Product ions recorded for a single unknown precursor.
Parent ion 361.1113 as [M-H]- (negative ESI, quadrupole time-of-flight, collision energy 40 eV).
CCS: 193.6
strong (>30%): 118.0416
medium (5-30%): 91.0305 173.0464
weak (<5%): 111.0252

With [M-H]- as the ion type, we get M = 361.1113 + 1.0073 = 362.1186.
Formula: C20H15FN4O2, +1.9 ppm, RDBE 15 (one of 112 candidates at 10 ppm).
Subformula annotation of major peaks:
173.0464 C8H5N4O-, loss of C12H9FO
118.0416 C6H4N3-, loss of C14H10FNO2
Putative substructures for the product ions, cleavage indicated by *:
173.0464 *C(=O)NCc1nnc2ccccn12
118.0416 *c1nnc2ccccn12
So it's O=C(NCc1nnc2ccccn12)c1ccc(Oc2ccc(F)cc2)cc1, which fits C20H15FN4O2.
